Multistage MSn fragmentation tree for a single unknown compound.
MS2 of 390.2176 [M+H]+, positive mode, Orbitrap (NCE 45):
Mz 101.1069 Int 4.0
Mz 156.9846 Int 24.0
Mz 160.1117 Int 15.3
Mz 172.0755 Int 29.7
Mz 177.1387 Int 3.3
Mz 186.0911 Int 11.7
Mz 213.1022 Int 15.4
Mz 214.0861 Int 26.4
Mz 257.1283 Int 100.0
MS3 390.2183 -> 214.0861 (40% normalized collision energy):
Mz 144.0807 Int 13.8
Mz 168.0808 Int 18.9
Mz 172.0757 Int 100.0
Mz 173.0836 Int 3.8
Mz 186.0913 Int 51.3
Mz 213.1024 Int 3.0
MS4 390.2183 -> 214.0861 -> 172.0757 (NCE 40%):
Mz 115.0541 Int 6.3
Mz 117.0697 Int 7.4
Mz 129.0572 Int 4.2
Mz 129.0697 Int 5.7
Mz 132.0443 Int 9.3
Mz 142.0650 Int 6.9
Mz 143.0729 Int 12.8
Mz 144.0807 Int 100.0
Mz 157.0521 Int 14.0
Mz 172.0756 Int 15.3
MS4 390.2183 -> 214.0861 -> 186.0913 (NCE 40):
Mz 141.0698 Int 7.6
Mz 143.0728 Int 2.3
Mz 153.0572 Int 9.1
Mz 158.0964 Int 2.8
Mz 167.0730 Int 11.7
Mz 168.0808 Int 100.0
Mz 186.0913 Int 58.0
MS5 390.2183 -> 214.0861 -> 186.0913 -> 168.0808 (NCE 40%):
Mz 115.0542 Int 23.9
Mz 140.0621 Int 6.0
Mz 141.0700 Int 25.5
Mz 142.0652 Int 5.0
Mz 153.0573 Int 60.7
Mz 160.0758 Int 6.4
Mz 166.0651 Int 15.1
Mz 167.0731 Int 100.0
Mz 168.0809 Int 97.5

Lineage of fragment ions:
C24H28N3O2+ -(C11H16N2)-> C13H12NO2+ -(C2H2O)-> C11H10NO+
C24H28N3O2+ -(C11H16N2)-> C13H12NO2+ -(CO)-> C12H12NO+ -(H2O)-> C12H10N+
1. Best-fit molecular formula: C24H27N3O2
2. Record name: 3-(2-HYDROXY-7-METHYLQUINOLIN-3-YL)-N-[2-(1,2,3,4-TETRAHYDROISOQUINOLIN-2-YL)ETHYL]PROPANAMIDE
3. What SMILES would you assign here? Cc1ccc2cc(CCC(=O)NCCN3CCc4ccccc4C3)c(=O)[nH]c2c1
